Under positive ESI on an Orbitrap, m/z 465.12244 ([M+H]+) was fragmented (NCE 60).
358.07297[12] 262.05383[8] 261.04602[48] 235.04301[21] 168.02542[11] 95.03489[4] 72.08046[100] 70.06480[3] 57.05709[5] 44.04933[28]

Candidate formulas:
C21H22F2N4O2S2 (-0.1 ppm), C19H25FO10S (-0.2 ppm), C18H18ClF5N6O (+0.2 ppm), C29H18F2N2S (-1.5 ppm); 187 CHNOPSFCl formulas within 5 ppm
Identify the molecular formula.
C18H18ClF5N6O
Annotated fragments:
262.05383 C11H6F2N5O+; 72.08046 C4H10N+; 57.05709 C3H7N+; 44.04933 C2H6N+
Elucidated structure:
CNCCCOc1cc(F)c(-c2c(Cl)nc3ncnn3c2NC(C)C(F)(F)F)c(F)c1
Q: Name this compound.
Cevipabulin
